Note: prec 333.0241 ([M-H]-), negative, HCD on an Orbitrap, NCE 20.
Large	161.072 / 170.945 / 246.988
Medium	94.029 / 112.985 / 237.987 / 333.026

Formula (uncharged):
C15H15BrN2O2
Structure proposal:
CC(C)(Oc1ccc(Br)cc1)C(=O)Nc1cccnc1
